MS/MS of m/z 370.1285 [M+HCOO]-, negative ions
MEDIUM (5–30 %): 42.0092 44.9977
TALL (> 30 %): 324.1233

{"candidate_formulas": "C14H28ClNOS2 (+0.7 ppm), C14H20ClN5O2 (-0.8 ppm), C9H21Cl2N9 (+1.8 ppm), C11H20F5NO4 (-2.9 ppm), C13H24ClNO6 (+3.3 ppm); 25 CHNOPSFCl formulas within 5 ppm", "formula": "C14H20ClN5O2", "fragments": "324.1233 C14H19ClN5O2-", "rdbe": "7", "smiles": "CCCCn1nnnc1NCc1cc(Cl)c(OC)c(OC)c1", "name": "1-butyl-N-(3-chloro-4,5-dimethoxybenzyl)-1H-tetrazol-5-amine", "instrument": "Orbitrap ID-X", "collision_energy": "NCE 15"}
